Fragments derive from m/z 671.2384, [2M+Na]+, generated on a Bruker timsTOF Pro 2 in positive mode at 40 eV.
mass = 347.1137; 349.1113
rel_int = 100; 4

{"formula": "C16H21ClN2O3", "precursor_ion": "C32H42Cl2N4NaO6+", "rdbe": "7"}
